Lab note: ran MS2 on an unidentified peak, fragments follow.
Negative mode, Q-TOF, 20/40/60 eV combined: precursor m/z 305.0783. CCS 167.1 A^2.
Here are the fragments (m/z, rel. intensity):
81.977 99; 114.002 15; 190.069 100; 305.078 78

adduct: [M-H]-
precursor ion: C12H15F2N2O3S-
formula: C12H16F2N2O3S
groups: amide, alcohol, methoxy
smiles: C1(O)(CNC(=O)c2cc(OC)ns2)CCC(F)(F)CC1
